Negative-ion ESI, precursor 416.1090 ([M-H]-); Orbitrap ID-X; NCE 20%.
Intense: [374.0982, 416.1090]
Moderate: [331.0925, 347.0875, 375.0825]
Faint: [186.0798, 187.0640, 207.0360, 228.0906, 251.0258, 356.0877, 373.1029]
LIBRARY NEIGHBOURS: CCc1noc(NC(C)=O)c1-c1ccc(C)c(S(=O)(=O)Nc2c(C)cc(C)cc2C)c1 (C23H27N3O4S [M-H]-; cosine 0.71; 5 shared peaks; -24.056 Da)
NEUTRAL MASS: 417.1159
CANDIDATE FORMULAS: C10H24ClF4N7S2 (+0.8 ppm), C20H20FN3O4S (+1.0 ppm), C18H22F3N3OS2 (+1.5 ppm), C17H21F2N3O5S (-1.7 ppm), C17H19ClF3N5O2 (-4.0 ppm); 96 CHNOPSFCl formulas within 5 ppm
FORMULA: C20H20FN3O4S
PRECURSOR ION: C20H19FN3O4S-
FRAGMENTS: 374.0982 C18H17FN3O3S-, 347.0875 C17H16FN2O3S-, 331.0925 C17H16FN2O2S-, 228.0906 C13H12N2O2-
SMILES: CC(=O)Nc1onc(C)c1-c1ccc(C)c(S(=O)(=O)Nc2ccc(F)cc2C)c1
NAME: N-(4-{3-[(4-FLUORO-2-METHYLPHENYL)SULFAMOYL]-4-METHYLPHENYL}-3-METHYL-1,2-OXAZOL-5-YL)ACETAMIDE
